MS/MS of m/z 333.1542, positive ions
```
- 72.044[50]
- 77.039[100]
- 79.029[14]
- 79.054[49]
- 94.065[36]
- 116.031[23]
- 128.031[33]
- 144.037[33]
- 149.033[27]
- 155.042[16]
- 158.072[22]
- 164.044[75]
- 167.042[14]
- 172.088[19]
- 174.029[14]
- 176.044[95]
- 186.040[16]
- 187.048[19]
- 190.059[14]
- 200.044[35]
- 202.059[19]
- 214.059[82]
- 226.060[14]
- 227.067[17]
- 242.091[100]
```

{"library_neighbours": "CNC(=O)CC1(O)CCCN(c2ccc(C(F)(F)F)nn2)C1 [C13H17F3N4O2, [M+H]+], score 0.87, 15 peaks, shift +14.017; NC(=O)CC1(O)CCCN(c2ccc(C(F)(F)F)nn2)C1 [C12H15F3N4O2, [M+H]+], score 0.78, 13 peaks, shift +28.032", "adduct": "[M+H]+", "candidate_formulas": "C11H21ClN8O2 (-2.0 ppm), C14H19F3N4O2 (+2.7 ppm), C14H22F2N4OS (-4.0 ppm); 49 CHNOPSFCl formulas within 10 ppm", "formula": "C14H19F3N4O2", "fragments": "242.091 C11H11F3N3+; 214.059 C9H7F3N3+; 200.044 C8H5F3N3+; 176.044 C6H5F3N3+; 164.044 C5H5F3N3+; 94.065 C6H8N+; 79.054 C6H7+; 72.044 C3H6NO+", "smiles": "C(F)(F)(F)c1ccc(N2CCCC(O)(CC(=O)N(C)C)C2)nn1", "instrument": "Bruker timsTOF Pro 2", "collision_energy": "60 eV", "ccs": "171.1"}
